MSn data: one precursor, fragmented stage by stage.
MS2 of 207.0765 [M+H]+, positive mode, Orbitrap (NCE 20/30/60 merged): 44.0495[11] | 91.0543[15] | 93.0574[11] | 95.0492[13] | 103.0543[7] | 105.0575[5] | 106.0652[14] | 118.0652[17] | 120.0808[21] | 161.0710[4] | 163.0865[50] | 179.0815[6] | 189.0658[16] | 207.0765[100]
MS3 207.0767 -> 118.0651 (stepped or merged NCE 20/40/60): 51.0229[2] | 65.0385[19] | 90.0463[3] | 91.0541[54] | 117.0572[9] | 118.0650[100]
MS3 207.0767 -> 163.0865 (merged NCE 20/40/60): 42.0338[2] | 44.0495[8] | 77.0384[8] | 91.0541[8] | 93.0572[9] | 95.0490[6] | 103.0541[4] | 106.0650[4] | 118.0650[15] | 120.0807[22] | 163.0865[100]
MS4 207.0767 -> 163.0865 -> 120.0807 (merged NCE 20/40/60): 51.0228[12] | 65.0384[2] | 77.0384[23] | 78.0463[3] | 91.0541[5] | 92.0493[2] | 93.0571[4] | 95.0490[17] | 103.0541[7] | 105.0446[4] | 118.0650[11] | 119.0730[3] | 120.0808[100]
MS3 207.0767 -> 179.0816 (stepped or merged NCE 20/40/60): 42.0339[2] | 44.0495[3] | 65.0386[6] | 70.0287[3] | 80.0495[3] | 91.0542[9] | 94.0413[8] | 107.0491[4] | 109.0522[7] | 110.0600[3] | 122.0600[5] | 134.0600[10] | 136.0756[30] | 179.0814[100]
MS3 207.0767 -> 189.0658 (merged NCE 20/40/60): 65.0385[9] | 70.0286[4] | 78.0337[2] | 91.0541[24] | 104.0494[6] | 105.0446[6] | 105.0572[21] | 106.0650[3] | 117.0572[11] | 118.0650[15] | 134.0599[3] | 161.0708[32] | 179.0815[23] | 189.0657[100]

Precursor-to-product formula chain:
C10H11N2O3+ -(C2H3NO3)-> C8H8N+
C10H11N2O3+ -(CO2)-> C9H11N2O+ -(CHNO)-> C8H10N+
C10H11N2O3+ -(CO)-> C9H11N2O2+
C10H11N2O3+ -(H2O)-> C10H9N2O2+
Question: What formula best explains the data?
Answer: C10H10N2O3
Question: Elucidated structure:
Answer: O=C(O)c1ccc(N2CCNC2=O)cc1
